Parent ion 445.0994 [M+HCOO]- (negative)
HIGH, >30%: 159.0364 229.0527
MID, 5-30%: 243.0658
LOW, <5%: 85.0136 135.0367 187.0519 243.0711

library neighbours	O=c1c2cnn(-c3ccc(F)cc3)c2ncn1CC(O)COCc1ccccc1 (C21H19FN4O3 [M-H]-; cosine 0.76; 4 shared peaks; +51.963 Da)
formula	C19H17FN4O3S
fragments	229.0527 C11H6FN4O-
groups	alcohol; benzene ring; thiophene; pyrazole; pyrimidine; aryl fluoride
smiles	O=c1c2cnn(-c3ccc(F)cc3)c2ncn1CC(O)COCc1cccs1
name	1-(4-fluorophenyl)-5-{2-hydroxy-3-[(thiophen-2-yl)methoxy]propyl}-1H,4H,5H-pyrazolo[3,4-d]pyrimidin-4-one
instrument	Bruker timsTOF Pro 2
collision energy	60 eV
ccs	205.4
